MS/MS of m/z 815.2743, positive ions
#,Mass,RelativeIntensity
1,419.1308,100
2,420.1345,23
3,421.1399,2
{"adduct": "[2M+Na]+", "neutral_mass": "396.1409", "formula": "C18H19F3N4O3", "precursor_ion": "C36H38F6N8NaO6+", "instrument": "Bruker timsTOF Pro 2", "collision_energy": "40 eV", "ccs": "270.1"}
